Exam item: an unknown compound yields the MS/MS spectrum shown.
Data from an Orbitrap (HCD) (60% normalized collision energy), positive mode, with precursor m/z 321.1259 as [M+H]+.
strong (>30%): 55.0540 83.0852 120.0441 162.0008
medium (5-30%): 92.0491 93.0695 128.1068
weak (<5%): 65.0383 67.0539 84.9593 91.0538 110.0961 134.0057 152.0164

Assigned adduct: [M+H]+. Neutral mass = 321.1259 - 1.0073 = 320.1186 Da.
5 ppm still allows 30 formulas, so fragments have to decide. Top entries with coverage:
C11H21ClN6OS 0.0 ppm, 86%
C16H20N2O3S -2.6 ppm, 99%
C9H20N8OS2 -4.8 ppm, 86%
C16H20N2O3S accounts for the largest share of fragment intensity and is selected (-2.6 ppm, RDBE 8).
Top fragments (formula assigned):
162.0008 C8H4NOS+, loss of C8H17NO2
128.1068 C7H14NO+, loss of C9H7NO2S
120.0441 C7H6NO+, loss of C9H15NO2S
93.0695 C7H9+, loss of C9H12N2O3S
92.0491 C6H6N+, loss of C10H15NO3S
83.0852 C6H11+, loss of C10H10N2O3S
55.0540 C4H7+, loss of C12H14N2O3S
Match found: C16H20N2O3S / COC(=O)c1ccccc1NC(=S)NC(=O)C1CCCCC1
